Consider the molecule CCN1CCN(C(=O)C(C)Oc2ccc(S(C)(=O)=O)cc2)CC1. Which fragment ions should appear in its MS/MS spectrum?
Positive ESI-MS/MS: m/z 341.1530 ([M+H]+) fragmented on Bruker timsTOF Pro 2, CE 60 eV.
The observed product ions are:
- +++ (30-100%): 84.0812 [C5H10N+] 91.0546 [C7H7+] 120.0572 [C8H8O+]
- ++ (5-30%): 70.0656 [C4H8N+] 72.0811 [C4H10N+] 77.0389 [C6H5+] 78.0464 [C6H6+] 79.0543 [C6H7+] 97.0762 [C5H9N2+] 98.0608 [C5H8NO+] 105.0339 107.0494 [C7H7O+] 109.0110 [C6H5S+] 113.1077 [C6H13N2+] 115.1235 [C6H15N2+] 119.0495 [C8H7O+]
CCS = 173.6
